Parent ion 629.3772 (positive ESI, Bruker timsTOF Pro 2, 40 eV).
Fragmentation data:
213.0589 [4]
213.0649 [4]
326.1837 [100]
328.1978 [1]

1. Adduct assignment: [2M+Na]+
2. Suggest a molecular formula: C17H25N3O2
3. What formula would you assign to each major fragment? 326.1837 C17H25N3NaO2+, 213.0649 C12H9N2O2+
4. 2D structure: CC(=O)Nc1cccc(CNC(=O)N(C)CC2CCCC2)c1
5. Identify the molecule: N-[3-({[(cyclopentylmethyl)(methyl)carbamoyl]amino}methyl)phenyl]acetamide
